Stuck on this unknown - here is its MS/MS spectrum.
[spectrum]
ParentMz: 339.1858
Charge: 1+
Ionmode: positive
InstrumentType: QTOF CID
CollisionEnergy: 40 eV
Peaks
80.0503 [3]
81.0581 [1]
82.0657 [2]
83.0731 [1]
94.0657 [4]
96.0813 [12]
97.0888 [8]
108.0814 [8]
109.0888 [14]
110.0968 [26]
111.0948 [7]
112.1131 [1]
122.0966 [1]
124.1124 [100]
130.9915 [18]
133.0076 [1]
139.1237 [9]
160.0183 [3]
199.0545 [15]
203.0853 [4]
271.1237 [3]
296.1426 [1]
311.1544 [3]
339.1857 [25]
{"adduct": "[M+H]+", "formula": "C16H26N4O2S", "smiles": "CN1CCCC12CCN(S(=O)(=O)c1cnn(C3CCCC3)c1)C2"}
